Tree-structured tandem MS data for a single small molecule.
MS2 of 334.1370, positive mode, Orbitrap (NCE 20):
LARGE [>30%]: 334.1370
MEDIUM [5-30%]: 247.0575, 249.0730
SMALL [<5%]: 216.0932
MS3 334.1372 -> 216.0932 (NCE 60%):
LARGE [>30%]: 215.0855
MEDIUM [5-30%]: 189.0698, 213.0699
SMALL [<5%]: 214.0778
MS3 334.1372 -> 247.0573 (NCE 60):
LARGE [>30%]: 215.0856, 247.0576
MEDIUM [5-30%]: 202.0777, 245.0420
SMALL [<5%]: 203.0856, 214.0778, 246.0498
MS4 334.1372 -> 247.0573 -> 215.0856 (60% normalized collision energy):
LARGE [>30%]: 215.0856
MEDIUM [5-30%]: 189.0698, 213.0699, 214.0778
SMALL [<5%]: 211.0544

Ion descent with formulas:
C20H20N3S+ -(C3H9N3)-> C17H11S+ -(S)-> C17H11+
Which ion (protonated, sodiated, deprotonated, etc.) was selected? [M+H]+. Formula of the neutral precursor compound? C20H19N3S. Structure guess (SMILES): c1ccc(Sc2cccc3ccccc23)c(CNC2=NCCN2)c1.
